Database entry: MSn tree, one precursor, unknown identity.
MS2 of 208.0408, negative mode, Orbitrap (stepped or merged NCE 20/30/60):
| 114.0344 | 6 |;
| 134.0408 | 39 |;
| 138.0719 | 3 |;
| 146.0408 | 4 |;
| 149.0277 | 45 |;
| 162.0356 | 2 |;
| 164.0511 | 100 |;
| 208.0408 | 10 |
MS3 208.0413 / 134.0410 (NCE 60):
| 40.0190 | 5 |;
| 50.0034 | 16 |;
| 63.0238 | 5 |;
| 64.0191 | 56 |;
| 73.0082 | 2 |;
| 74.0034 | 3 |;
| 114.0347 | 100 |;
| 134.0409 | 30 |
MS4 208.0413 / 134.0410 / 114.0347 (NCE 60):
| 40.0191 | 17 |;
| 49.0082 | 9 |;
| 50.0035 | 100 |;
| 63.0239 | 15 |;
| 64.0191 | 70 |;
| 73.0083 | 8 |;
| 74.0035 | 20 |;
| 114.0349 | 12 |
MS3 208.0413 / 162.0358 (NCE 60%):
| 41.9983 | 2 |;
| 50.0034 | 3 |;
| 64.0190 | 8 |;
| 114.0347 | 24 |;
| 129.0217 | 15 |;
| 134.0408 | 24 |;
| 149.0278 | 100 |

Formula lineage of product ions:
C10H7FNO3-, minus C2H2O3 gives C8H5FN-, minus FH gives C8H4N-
C10H7FNO3-, minus CH2O2 gives C9H5FNO-
Selected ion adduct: [M-H]-. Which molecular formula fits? C10H8FNO3. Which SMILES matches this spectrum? O=C(O)CN1C(=O)Cc2cc(F)ccc21.
